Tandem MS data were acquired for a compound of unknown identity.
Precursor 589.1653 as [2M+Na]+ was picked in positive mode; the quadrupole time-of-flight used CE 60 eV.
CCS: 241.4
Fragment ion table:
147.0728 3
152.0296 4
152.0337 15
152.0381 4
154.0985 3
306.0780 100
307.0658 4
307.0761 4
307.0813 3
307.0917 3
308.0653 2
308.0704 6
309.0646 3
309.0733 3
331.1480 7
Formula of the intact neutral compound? C13H17NO4S
Enter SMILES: O=S(=O)(NCC1CCCO1)c1ccc2c(c1)CCO2
